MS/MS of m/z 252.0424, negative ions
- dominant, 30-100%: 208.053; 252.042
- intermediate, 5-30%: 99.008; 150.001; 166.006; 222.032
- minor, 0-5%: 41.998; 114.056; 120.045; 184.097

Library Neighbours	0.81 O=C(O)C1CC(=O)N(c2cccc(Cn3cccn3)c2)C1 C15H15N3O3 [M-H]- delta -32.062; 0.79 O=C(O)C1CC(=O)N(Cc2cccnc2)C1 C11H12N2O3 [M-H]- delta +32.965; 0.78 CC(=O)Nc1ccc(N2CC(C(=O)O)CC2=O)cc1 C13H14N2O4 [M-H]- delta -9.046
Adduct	[M-H]-
Candidate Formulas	C6H13ClN5O2P (+0.5 ppm), C7H12ClF4NO2 (+1.6 ppm), C11H12NO4P (-2.8 ppm), C12H12ClNO3 (-3.5 ppm), C13H7N3O3 (+3.7 ppm); 12 CHNOPSFCl formulas within 5 ppm
Formula	C12H12ClNO3
Fragments	222.032 C11H9ClNO2-, 208.053 C11H11ClNO-, 166.006 C8H5ClNO-, 99.008 C4H3O3-
Neutral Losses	CH2O (formaldehyde) to 222.032; CO2 (carbon dioxide) to 208.053
Rdbe	7
Smiles	O=C(O)C1CC(=O)N(Cc2ccccc2Cl)C1
Instrument	Orbitrap ID-X
Collision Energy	30% (normalized)
